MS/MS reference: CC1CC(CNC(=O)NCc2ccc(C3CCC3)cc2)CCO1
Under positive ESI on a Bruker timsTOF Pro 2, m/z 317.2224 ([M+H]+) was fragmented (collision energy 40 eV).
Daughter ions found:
strong (>30%): 117.0705 95.0862 145.1017
medium (5-30%): 113.0967 130.1232 104.0627 91.0550
